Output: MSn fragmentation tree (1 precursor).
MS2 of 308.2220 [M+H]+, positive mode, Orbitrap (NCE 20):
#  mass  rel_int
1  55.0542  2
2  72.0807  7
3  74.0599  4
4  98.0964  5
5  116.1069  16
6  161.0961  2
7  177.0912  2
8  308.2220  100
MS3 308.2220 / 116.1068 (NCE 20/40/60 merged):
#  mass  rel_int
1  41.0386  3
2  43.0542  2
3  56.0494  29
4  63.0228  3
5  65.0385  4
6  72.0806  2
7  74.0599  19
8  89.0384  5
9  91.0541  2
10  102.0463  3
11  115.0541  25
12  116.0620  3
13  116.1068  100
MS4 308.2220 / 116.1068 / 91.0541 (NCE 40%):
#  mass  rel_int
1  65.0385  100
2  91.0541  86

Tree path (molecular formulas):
C18H30NO3+, minus C12H16O2 gives C6H14NO+
What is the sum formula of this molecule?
C18H29NO3
Translate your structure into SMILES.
CC(C)NCC(O)COc1ccc(CCOCC2CC2)cc1
Proper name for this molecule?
Levobetaxolol
